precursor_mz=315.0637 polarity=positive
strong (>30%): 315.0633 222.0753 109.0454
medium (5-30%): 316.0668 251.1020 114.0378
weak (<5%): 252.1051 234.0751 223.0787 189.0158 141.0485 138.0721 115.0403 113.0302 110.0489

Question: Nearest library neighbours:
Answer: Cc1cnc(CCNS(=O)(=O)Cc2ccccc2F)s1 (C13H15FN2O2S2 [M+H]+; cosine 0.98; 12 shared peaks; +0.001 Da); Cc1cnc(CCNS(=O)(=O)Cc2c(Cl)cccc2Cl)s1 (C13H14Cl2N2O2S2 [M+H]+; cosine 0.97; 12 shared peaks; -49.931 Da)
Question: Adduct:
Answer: [M+H]+
Question: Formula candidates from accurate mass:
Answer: C13H15FN2O2S2 (+1.7 ppm), C16H14N2OS2 (+5.3 ppm), C13H10ClF3N4 (+5.8 ppm), C14H16FO3PS (+7.1 ppm), C11H19ClO6S (-8.5 ppm); 78 CHNOPSFCl formulas within 10 ppm
Question: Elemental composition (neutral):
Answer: C13H15FN2O2S2
Question: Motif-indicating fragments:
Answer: 109.0454 = fluorobenzyl
Question: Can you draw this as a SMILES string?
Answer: Cc1cnc(CCNS(=O)(=O)Cc2cccc(F)c2)s1
Question: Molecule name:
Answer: 1-(3-fluorophenyl)-N-[2-(5-methyl-1,3-thiazol-2-yl)ethyl]methanesulfonamide
Question: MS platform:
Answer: Bruker timsTOF Pro 2
Question: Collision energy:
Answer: 20 eV
Question: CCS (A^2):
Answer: 167.2
